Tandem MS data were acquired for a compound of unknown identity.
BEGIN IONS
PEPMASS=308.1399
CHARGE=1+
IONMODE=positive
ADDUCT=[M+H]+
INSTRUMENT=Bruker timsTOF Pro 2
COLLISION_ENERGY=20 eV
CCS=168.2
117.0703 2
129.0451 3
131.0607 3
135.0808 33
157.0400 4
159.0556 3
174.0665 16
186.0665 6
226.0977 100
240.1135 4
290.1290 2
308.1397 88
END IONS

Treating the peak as [M+H]+ leaves a neutral of 308.1399 - 1.0073 = 307.1326 Da.
Candidates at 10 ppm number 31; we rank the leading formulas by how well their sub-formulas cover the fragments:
C18H17N3O2 +1.8 ppm, 100%
C11H14FN9O +6.8 ppm, 99%
C8H15F2N9O2 +3.1 ppm, 95%
C8H18FN9OS -4.2 ppm, 92%
C9H19FN7O2P +1.4 ppm, 84%
The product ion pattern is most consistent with C18H17N3O2 (mass error +1.8 ppm, RDBE 12).
Interpretation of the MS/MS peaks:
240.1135 C14H14N3O+, loss of C4H4O
226.0977 C13H12N3O+, loss of C5H6O
186.0665 C10H8N3O+, loss of C8H10O
174.0665 C9H8N3O+, loss of C9H10O
135.0808 C9H11O+, loss of C9H7N3O
Answer: 1-[2-(furan-2-yl)piperidine-1-carbonyl]phthalazine; C18H17N3O2; O=C(c1nncc2ccccc12)N1CCCCC1c1ccco1
